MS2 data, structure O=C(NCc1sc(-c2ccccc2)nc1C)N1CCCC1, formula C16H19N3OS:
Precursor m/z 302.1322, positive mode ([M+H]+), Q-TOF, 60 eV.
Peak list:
M [5-30%]: 104.050 / 231.059 [C12H11N2OS+] / 121.012 / 85.011 / 115.055 / 70.996. S [30-100%]: 189.061 [C11H11NS+] / 188.054 [C11H10NS+].
Ion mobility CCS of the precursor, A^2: 175.9
